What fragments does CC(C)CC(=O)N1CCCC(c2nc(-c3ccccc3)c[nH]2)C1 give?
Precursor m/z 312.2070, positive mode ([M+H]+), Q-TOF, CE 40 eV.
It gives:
above 30% of base peak: [159.092, 171.092, 199.123, 228.150]
5-30%: [145.076, 211.123, 226.135, 312.208]
